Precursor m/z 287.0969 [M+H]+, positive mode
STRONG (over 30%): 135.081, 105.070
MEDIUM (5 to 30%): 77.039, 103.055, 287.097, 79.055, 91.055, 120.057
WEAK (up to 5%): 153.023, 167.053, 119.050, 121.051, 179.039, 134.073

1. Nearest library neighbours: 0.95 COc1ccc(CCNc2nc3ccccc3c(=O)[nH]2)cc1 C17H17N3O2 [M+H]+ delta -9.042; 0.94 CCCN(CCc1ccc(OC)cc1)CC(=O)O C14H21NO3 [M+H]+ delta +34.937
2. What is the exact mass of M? 286.0888
3. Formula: C14H14N4OS
4. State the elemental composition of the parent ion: C14H15N4OS+
5. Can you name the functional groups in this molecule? methoxy; thioether; benzene ring; pyrimidine
6. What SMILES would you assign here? COc1ccc(CCSc2nc3ncccn3n2)cc1
7. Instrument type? Bruker timsTOF Pro 2
8. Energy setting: stepped 20/40/60 eV
9. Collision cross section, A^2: 156.3
